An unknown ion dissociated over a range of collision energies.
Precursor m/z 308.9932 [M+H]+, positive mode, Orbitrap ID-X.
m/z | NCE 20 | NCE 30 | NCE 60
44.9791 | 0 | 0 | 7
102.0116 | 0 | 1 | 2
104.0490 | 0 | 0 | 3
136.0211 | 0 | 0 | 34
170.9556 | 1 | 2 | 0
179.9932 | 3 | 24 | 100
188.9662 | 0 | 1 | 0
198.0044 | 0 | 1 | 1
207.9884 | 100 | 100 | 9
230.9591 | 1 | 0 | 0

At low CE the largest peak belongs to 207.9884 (C9H6NOS2+); by high CE, 179.9932 (C8H6NS2+) is largest.
Which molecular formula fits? C11H8N4OS3. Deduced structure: O=C(CSc1nc2ccccc2s1)Nc1nncs1.
